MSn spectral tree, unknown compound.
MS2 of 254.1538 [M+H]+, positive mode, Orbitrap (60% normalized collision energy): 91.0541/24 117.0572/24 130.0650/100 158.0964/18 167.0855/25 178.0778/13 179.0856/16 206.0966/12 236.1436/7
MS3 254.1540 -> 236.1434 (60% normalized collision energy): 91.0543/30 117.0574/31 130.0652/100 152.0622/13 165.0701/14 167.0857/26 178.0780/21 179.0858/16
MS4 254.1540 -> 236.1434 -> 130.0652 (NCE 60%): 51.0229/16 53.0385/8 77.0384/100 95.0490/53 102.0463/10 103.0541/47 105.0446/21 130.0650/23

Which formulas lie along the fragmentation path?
C17H20NO+ -(H2O)-> C17H18N+ -(C8H10)-> C9H8N+
Formula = C17H19NO
Smiles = OC(c1ccccc1)(c1ccccc1)C1CCCN1
